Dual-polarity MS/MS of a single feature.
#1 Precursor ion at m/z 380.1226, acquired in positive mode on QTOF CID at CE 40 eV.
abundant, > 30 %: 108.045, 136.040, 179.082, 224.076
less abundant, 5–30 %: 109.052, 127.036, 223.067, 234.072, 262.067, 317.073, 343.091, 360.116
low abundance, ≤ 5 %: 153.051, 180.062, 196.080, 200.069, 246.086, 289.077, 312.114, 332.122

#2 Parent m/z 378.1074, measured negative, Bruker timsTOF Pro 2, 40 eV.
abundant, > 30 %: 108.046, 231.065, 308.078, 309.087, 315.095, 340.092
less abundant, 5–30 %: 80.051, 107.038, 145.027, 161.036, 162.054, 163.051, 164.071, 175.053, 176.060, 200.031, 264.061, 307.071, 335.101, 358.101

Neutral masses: 379.1153 from 380.1226 as [M+H]+, 379.1147 from 378.1074 as [M-H]-.
{"formula": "C18H16F3N3O3", "fragments": "from the [M+H]+ precursor, 360.116 C18H16F2N3O3+; 317.073 C16H11F2N2O3+; 224.076 C11H10F2N2O+; 179.082 C9H11N2O2+; 109.052 C6H7NO+", "smiles": "Cc1cc(C(=O)N2CCNC(=O)C2c2ccc(C(F)(F)F)cc2)cc(O)n1"}
